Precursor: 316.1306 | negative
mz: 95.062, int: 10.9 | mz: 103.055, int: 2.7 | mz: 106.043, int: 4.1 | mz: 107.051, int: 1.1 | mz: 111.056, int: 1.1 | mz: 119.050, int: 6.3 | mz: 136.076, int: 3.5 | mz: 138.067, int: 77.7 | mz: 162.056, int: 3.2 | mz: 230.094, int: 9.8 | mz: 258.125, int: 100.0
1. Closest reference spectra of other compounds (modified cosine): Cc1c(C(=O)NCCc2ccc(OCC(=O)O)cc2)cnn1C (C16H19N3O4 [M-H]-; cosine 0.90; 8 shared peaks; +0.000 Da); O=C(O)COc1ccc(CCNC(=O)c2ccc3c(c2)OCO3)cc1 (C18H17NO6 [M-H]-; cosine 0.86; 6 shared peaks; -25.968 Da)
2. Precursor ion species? [M-H]-
3. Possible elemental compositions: C16H19N3O4 (+1.0 ppm), C13H20FN3O5 (-2.6 ppm), C12H26F2NO2PS (-3.5 ppm), C9H16FN9O3 (+5.9 ppm), C14H16FN7O (-6.8 ppm); 41 CHNOPSFCl formulas within 10 ppm
4. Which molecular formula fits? C16H19N3O4
5. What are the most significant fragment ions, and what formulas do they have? 258.125 C14H16N3O2-; 230.094 C12H12N3O2-; 162.056 C9H8NO2-; 138.067 C6H8N3O-; 136.076 C8H10NO-; 119.050 C8H7O-; 95.062 C5H7N2-
6. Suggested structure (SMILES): CCn1cc(C(=O)NCCc2ccc(OCC(=O)O)cc2)cn1
7. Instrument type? Bruker timsTOF Pro 2
8. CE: 40 eV
9. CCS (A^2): 170.6
